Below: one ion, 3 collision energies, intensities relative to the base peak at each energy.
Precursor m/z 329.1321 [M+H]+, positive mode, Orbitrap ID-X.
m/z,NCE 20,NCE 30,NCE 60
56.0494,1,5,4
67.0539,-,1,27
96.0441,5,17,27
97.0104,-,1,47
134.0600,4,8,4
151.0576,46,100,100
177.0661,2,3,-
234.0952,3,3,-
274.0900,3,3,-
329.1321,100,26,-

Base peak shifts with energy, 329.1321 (C18H21N2O2S+) first, then 151.0576 (C9H11S+) at the top of the ramp.
Question: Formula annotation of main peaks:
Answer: 151.0576 C9H11S+, 97.0104 C5H5S+, 96.0441 C5H6NO+, 67.0539 C5H7+
Question: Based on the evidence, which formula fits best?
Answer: C18H20N2O2S
Question: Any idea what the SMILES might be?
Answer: O=C(N1CC(Oc2cccnc2)C1)C1(c2cccs2)CCCC1
